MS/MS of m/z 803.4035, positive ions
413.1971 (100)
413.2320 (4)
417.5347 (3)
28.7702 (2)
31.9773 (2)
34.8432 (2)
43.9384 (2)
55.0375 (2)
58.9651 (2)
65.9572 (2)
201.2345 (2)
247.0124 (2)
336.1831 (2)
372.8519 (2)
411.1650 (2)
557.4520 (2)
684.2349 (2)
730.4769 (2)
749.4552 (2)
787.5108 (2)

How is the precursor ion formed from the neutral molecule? [2M+Na]+. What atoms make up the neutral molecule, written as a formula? C23H26N4O2. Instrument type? Bruker timsTOF Pro 2. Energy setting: 20 eV.
